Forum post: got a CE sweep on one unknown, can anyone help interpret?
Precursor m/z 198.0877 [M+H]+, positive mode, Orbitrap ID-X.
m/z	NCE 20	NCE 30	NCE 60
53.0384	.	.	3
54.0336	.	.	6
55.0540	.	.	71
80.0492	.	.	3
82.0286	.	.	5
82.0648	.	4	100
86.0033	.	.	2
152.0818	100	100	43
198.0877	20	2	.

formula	C8H11N3O3
smiles	n1(CC(=O)O)nc2n(c1=O)CCCC2
